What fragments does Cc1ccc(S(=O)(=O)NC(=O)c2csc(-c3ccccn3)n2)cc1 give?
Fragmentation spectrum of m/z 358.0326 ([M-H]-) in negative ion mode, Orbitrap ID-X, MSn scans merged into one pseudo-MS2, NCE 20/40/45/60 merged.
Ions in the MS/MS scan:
358.0324 (999)
203.0155 (125)
161.0175 (275)
155.0169 (227)
124.9814 (304)
107.0502 (221)
63.9623 (201)
56.9801 (479)
